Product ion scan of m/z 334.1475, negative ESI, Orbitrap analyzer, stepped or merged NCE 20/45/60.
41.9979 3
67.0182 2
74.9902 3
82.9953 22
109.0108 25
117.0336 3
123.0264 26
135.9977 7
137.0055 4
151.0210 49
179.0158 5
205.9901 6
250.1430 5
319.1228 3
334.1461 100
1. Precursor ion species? [M-H]-
2. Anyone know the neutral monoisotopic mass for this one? 335.1555
3. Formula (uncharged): C18H25NO3S
4. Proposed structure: CCCCC(CC)CN1C(=O)C(O)=C(C(C)=O)C1c1cccs1
